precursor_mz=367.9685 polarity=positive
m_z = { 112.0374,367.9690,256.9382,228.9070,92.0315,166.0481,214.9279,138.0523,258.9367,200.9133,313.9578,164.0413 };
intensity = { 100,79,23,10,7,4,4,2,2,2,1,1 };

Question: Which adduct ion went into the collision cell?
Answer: [M+H]+
Question: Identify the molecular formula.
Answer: C11H9BrF3N3OS
Question: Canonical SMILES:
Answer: c1(-c2noc(C3CN(CC(F)(F)F)C3)n2)cc(Br)cs1
Question: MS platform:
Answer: Bruker timsTOF Pro 2
Question: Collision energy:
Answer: 20 eV
Question: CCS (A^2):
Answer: 178.0
